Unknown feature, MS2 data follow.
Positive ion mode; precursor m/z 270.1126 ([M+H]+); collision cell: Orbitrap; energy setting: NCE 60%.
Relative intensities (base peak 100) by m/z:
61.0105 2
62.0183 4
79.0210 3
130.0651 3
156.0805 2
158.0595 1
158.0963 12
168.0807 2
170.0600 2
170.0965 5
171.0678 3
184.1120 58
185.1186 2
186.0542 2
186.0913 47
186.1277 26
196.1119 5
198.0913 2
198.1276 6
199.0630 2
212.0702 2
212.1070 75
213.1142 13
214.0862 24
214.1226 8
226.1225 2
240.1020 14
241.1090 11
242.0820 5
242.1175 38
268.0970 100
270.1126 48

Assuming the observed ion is [M+H]+, M is 270.1126 - 1.0073 = 269.1053 Da.
12 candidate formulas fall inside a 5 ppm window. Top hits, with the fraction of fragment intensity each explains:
C7H17FN5O3P +0.1 ppm, 91%
C16H15NO3 +0.5 ppm, 91%
C8H17ClFN5O2 -0.6 ppm, 75%
Tied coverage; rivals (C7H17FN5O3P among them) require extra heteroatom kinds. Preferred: C16H15NO3, +0.5 ppm, RDBE 10.
Reading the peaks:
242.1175 C15H16NO2+, loss of carbon monoxide (CO)
241.1090 C15H15NO2+, loss of CHO
240.1020 C15H14NO2+, loss of formaldehyde (CH2O)
214.1226 C14H16NO+, loss of C2O2
214.0862 C13H12NO2+, loss of C3H4O
213.1142 C14H15NO+, loss of C2HO2
212.1070 C14H14NO+, loss of C2H2O2
186.0913 C12H12NO+, loss of C4H4O2
184.1120 C13H14N+, loss of C3H2O3
Rough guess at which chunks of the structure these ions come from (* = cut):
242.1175 *c1cc2cc3c4c(c2oc1=O)CCCN4CCC3
241.1090 *c1cc2cc3c4c(c2oc1=O)CCCN4CCC3
240.1020 *c1cc2cc3c4c(c2oc1=O)CCCN4CCC3
Compound: O=Cc1cc2cc3c4c(c2oc1=O)CCCN4CCC3; Formula: C16H15NO3
What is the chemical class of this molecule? Phenylpropanoids and polyketides / Coumarins and derivatives
